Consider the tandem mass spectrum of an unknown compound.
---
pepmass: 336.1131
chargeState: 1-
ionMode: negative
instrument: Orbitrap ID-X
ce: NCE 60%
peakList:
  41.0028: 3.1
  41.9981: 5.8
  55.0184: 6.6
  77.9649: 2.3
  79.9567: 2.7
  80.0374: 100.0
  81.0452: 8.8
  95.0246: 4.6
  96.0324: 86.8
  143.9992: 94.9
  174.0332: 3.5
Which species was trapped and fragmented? [M-H]-
Based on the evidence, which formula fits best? C14H19N5O3S
Substructures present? methoxy; aniline nitrogen; sulfonamide; pyridine; piperazine; pyrazole
Canonical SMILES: COc1ccnc(N2CCN(S(=O)(=O)c3cn[nH]c3C)CC2)c1
